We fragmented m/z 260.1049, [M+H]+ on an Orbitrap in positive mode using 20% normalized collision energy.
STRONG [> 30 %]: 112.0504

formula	C10H14FN3O4
fragments	112.0504 C4H6N3O+
class	Nucleosides, nucleotides, and analogues > Pyrimidine nucleosides > Pyrimidine 2-deoxyribonucleosides
smiles	CC1(F)C(O)C(CO)OC1n1ccc(N)nc1=O
